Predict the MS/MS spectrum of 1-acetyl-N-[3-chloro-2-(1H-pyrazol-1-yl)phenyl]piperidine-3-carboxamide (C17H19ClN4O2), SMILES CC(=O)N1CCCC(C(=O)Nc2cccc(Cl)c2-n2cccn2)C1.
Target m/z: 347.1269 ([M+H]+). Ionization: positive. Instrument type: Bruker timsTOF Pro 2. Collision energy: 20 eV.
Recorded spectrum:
84.081(0.05) = C5H10N+
112.076(0.36) = C6H10NO+
126.092(0.21) = C7H12NO+
154.087(1.00) = C8H12NO2+
194.048(0.34) = C9H9ClN3+
305.117(0.07) = C15H18ClN4O+
347.127(0.27) = C17H20ClN4O2+
Collision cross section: 173.5
